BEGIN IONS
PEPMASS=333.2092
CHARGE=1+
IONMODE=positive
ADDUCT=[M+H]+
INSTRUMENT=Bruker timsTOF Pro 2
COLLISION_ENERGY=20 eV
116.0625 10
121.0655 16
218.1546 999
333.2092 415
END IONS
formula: C18H25FN4O
smiles: COc1ccccc1C1CCC(C)CN1Cc1ncnn1CCF
